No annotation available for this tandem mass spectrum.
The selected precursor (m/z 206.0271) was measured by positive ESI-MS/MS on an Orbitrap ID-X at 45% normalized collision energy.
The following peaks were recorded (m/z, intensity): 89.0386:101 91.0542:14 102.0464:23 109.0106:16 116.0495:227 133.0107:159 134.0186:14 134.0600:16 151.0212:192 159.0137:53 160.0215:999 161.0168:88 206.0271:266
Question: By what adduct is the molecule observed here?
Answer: [M+H]+
Question: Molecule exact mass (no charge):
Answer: 205.0197
Question: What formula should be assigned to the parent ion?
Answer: C10H8NO2S+
Question: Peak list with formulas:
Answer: 160.0215 C9H6NS+, 159.0137 C9H5NS+
Question: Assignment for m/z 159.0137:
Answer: C9H5NS+
Question: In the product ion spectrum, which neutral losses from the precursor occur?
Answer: CH2O2 (formic acid (or H2O + CO)) to 160.0215
Question: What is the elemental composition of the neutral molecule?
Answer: C10H7NO2S
Question: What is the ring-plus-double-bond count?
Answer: 8
Question: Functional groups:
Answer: carboxylic acid; benzene ring; thiazole
Question: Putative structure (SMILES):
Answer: c1ccc(-c2csc(C(=O)O)n2)cc1
Question: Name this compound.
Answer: 4-PHENYLTHIAZOLE-2-CARBOXYLIC ACID
